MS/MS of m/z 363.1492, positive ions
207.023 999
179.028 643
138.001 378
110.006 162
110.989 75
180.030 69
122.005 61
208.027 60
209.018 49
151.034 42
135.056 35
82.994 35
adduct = [M+H]+
formula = C17H22N4O3S
fragments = 207.023 C9H7N2O2S+, 179.028 C8H7N2OS+, 151.034 C7H7N2S+, 135.056 C7H7N2O+
groups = amide; piperazine; thiophene; pyrimidine
smiles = Cc1c(C(=O)N2CCN(C(=O)C(C)C)CC2)sc2ncn(C)c(=O)c12
instrument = Bruker timsTOF Pro 2
collision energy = 60 eV
ccs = 190.1
